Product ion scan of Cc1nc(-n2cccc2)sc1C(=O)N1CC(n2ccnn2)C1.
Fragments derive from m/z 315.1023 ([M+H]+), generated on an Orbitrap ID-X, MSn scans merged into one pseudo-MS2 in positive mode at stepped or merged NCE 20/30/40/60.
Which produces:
- LARGE: 44.9794; 70.9949; 122.0058; 163.0324 [C8H7N2S+]; 191.0273 [C9H7N2OS+]; 232.0540 [C11H10N3OS+]
- MEDIUM: 119.0603; 315.1020 [C14H15N6OS+]
